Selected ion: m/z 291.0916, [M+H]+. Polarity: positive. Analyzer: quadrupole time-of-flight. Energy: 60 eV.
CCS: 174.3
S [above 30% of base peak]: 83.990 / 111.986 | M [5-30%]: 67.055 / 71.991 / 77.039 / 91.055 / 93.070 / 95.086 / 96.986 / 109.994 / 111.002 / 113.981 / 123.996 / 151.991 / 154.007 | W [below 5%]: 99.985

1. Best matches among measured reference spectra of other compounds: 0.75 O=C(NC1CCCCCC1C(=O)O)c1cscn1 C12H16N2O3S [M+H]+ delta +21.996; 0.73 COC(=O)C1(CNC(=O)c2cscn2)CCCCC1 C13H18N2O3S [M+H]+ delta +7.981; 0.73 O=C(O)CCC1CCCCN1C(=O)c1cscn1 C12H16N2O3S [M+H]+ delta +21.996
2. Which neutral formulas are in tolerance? C13H14N4O2S (+2.0 ppm), C18H11FN2O (-4.2 ppm), C12H16ClF5 (-6.0 ppm), C7H17Cl2FN6O (+6.3 ppm); 48 CHNOPSFCl formulas within 10 ppm
3. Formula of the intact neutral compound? C13H14N4O2S
4. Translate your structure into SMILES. O=C(NCC12CCCC1C2)c1nnc(-c2cscn2)o1
